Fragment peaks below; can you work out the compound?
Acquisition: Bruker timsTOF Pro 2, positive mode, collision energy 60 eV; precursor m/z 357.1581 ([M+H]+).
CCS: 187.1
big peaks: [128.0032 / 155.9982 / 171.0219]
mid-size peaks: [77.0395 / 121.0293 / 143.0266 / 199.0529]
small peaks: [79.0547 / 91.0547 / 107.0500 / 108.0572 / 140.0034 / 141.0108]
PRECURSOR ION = C17H26ClN2O4+
FRAGMENTS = 199.0529 C10H12ClO2+; 155.9982 C7H5ClO2+; 143.0266 C7H8ClO+; 141.0108 C7H6ClO+; 140.0034 C7H5ClO+; 128.0032 C6H5ClO+; 121.0293 C7H5O2+; 77.0395 C6H5+
DIAGNOSTIC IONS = 107.0500 = hydroxybenzyl; 91.0547 = benzyl/tropylium; 77.0395 = phenyl
FORMULA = C17H25ClN2O4
SMILES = CCOc1cc(CN2CCCC2(COC)C(N)=O)cc(Cl)c1OC
NAME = 1-[(3-chloro-5-ethoxy-4-methoxyphenyl)methyl]-2-(methoxymethyl)pyrrolidine-2-carboxamide
